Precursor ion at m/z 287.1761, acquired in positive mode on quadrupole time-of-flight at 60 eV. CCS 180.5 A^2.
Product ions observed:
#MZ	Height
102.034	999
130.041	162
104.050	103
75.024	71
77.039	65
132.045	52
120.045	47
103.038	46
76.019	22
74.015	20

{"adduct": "[M+H]+", "formula": "C17H22N2O2", "smiles": "N#Cc1cccc(OCC(=O)NC2CCCCCCC2)c1"}
